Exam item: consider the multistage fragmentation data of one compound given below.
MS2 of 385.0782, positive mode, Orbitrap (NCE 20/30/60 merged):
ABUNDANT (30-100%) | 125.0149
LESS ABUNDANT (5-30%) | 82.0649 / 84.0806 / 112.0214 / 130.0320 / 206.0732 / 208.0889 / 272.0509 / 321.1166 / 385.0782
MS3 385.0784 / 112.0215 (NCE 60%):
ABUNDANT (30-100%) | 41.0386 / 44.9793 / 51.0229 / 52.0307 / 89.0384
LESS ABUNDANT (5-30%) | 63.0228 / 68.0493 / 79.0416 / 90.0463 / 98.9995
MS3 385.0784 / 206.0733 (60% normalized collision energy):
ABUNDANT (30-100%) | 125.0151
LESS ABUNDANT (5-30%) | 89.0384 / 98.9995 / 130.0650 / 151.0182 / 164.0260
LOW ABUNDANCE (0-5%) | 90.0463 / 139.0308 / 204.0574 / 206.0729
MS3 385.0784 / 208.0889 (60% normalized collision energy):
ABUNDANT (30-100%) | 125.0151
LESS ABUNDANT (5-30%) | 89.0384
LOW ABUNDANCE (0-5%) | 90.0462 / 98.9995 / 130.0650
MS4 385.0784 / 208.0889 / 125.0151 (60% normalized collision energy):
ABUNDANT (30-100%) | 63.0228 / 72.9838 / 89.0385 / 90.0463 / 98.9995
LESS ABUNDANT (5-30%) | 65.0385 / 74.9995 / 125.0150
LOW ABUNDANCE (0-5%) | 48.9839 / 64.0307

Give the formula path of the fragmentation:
C17H19ClFN2O3S+, minus C12H13ClFNO3 gives C5H6NS+
{"adduct": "[M+H]+", "formula": "C17H18ClFN2O3S", "smiles": "O=S(=O)(Cc1cccc(Cl)c1)N1CCC(COc2ccc(F)cn2)C1"}
